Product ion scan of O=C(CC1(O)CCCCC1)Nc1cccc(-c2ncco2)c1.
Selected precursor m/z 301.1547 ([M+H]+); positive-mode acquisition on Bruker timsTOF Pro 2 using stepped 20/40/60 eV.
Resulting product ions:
strong (>30%): 144.045 [C9H6NO+] 159.056 [C9H7N2O+] 161.072 [C9H9N2O+] 187.051 [C10H7N2O2+] 283.146 [C17H19N2O2+]
medium (5-30%): 81.070 [C6H9+] 89.038 95.086 [C7H11+] 97.102 [C7H13+] 104.051 [C7H6N+] 116.050 [C8H6N+] 132.046 [C8H6NO+]
CCS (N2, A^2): 245.4
